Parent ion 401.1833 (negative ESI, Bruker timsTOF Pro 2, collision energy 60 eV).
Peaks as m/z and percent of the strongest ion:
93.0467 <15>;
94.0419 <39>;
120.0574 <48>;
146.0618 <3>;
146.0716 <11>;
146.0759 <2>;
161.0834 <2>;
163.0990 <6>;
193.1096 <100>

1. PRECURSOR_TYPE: [M+HCOO]-
2. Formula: C19H24N4O3
3. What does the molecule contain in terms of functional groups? amide, methoxy, benzene ring, pyrimidine
4. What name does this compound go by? 3-(2-methoxyphenyl)-N-[(3S,4S)-3-[(pyrimidin-4-yl)amino]oxan-4-yl]propanamide
5. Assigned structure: COc1ccccc1CCC(=O)NC1CCOCC1Nc1ccncn1
